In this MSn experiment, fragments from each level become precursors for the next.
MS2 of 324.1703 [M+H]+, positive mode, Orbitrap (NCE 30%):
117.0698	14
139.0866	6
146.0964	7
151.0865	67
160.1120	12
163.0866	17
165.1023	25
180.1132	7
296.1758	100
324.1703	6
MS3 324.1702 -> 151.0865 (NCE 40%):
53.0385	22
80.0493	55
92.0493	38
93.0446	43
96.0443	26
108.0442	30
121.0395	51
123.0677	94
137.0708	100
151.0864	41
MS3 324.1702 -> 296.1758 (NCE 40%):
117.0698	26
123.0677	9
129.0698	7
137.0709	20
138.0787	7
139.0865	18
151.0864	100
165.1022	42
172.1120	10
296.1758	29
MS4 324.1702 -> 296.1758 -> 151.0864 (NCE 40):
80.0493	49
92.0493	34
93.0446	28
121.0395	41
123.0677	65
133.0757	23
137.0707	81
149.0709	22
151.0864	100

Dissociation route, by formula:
C19H22N3O2+ -(C11H11NO)-> C8H11N2O+
C19H22N3O2+ -(CO)-> C18H22N3O+ -(C10H11N)-> C8H11N2O+
1. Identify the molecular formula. C19H21N3O2
2. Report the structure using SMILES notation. COc1cc(N2CCN(C3Cc4ccccc4C3)CC2=O)ccn1
